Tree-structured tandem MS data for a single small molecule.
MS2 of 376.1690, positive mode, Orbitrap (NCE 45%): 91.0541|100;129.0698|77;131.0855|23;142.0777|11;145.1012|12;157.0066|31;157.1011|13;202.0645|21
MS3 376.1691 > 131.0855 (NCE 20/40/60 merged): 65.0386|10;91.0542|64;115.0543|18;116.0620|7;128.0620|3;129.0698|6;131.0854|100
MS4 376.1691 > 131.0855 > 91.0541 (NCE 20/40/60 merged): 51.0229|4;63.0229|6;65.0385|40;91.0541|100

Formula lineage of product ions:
C19H26N3O3S+ -(C9H15N3O3S)-> C10H11+ -(C3H4)-> C7H7+
In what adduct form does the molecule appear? [M+H]+. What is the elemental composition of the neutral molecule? C19H25N3O3S. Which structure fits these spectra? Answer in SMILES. CN(C)S(=O)(=O)c1ccc(NCC2(c3ccccc3)CCOCC2)nc1.
